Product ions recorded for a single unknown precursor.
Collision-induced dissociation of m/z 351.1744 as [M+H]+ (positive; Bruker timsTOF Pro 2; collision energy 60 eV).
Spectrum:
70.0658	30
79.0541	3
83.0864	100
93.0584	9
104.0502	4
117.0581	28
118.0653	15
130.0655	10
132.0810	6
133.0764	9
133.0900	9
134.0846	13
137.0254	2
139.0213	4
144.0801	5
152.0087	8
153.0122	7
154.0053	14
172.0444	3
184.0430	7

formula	C18H26N2O3S
groups	amide; aniline nitrogen; benzene ring; pyrrolidine
name	1-cyclohexanecarbonyl-N-(2-methanesulfonylphenyl)pyrrolidin-3-amine
smiles	CS(=O)(=O)c1ccccc1NC1CCN(C(=O)C2CCCCC2)C1
